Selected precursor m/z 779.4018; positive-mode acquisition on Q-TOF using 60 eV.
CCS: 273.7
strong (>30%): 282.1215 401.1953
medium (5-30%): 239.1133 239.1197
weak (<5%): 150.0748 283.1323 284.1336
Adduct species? [2M+Na]+. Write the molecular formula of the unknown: C22H26N4O2. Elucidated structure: NC(=O)N1CCC(C(=O)Nc2ccccc2CN2CCc3ccccc32)CC1.
